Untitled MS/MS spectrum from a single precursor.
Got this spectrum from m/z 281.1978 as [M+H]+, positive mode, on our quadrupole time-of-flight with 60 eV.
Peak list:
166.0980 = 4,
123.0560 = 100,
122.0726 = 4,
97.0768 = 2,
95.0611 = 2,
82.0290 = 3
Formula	C14H24N4O2
Smiles	Cc1cc(C(=O)NCCN2CC(C)OC(C)C2)n(C)n1
